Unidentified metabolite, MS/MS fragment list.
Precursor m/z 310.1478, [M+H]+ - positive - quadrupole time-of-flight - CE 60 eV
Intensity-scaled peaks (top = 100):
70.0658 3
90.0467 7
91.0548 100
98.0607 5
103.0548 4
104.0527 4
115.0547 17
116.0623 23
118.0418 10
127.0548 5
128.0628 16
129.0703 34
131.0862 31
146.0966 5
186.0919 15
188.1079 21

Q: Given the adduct [M+H]+, what is the neutral mass? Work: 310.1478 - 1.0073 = 309.1405 Da.
formula_candidates=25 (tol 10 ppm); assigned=C16H23NO3S; error=+2.1 ppm; rdbe=6
Subformula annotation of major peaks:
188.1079 C12H14NO+, loss of C4H10O2S
186.0919 C12H12NO+, loss of C4H12O2S
131.0862 C10H11+, loss of C6H13NO3S
129.0703 C10H9+, loss of C6H15NO3S
128.0628 C10H8+, loss of C6H16NO3S
118.0418 C8H6O+, loss of C8H18NO2S
116.0623 C9H8+, loss of C7H16NO3S
115.0547 C9H7+, loss of C7H17NO3S
91.0548 C7H7+, loss of C9H17NO3S; benzyl/tropylium
Interpreted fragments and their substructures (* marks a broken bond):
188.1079 *CC(=O)N1CCCC1c1ccccc1
186.0919 *CC(=O)N1CCCC1c1ccccc1
131.0862 *CCCC(*)c1ccccc1
129.0703 *CCCC(*)c1ccccc1
The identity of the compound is CC(C)(C)S(=O)(=O)CC(=O)N1CCCC1c1ccccc1, formula C16H23NO3S.
Isomeric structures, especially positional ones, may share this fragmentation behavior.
